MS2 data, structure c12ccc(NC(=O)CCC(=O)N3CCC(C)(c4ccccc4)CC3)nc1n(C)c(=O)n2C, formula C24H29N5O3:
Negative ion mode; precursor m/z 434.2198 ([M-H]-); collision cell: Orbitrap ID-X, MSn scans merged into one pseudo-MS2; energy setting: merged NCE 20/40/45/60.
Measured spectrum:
mass/charge  Height
41.998  0.11
147.031  0.13
147.044  0.03
157.028  0.07
161.047  0.05
162.055  1.00
162.104  0.03
172.052  0.49
173.059  0.14
177.078  0.14
199.062  0.10
200.034  0.04
215.057  0.09
231.088  0.03
243.052  0.21
244.060  0.66
259.083  0.09
434.219  0.15
